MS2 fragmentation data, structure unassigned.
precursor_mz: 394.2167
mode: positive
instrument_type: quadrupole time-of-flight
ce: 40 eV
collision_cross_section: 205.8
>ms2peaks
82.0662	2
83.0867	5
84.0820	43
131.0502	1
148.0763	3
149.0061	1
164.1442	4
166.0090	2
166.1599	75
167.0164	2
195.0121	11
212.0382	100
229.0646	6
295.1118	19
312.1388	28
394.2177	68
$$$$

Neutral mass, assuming [M+H]+: 394.2167 - 1.0073 = 393.2094 Da.
Taking C20H31N3O3S from the 57 candidates at 10 ppm (+2.1 ppm error, RDBE 7).
What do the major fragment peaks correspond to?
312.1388 C14H22N3O3S+, loss of C6H10
295.1118 C14H19N2O3S+, loss of C6H13N
212.0382 C9H10NO3S+, loss of C11H22N2
166.1599 C11H20N+, loss of C9H12N2O3S
84.0820 C5H10N+, loss of C15H22N2O3S; tetrahydropyridinium (piperidine type)
Give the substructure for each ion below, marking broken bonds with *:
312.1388 *N1CCC(NC(=O)c2cc(C)c(C)c(S(N)(=O)=O)c2)CC1
212.0382 *C(=O)c1cc(C)c(C)c(S(N)(=O)=O)c1
166.1599 *C1CCN(C2CCCCC2)CC1
84.0820 *C1CCN(*)CC1
The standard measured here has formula C20H31N3O3S and structure Cc1cc(C(=O)NC2CCN(C3CCCCC3)CC2)cc(S(N)(=O)=O)c1C.
